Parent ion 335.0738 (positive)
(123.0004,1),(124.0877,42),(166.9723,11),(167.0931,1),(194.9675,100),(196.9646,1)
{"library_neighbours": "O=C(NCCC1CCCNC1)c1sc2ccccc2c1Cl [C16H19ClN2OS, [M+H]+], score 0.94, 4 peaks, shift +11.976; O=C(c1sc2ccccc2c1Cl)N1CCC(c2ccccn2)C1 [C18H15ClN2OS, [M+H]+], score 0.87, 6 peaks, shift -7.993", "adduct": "[M+H]+", "candidate_formulas": "C8H14F4N6S2 (+2.3 ppm), C15H15ClN4OS (+3.0 ppm), C12H25Cl2O2PS (-7.4 ppm); 103 CHNOPSFCl formulas within 10 ppm", "formula": "C15H15ClN4OS", "groups": "amide; benzene ring; thiophene; aryl chloride", "smiles": "CC(CNC(=O)c1sc2ccccc2c1Cl)c1nncn1C", "instrument": "Bruker timsTOF Pro 2", "collision_energy": "40 eV", "ccs": "177.2"}
